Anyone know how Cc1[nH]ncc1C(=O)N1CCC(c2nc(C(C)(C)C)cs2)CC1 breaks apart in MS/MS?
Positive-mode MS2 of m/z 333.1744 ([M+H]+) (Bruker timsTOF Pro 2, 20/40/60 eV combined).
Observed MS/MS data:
82.029 3
109.040 100
126.037 2
142.069 5
192.085 3
193.092 4
208.116 11
223.127 4
225.142 79
333.175 59
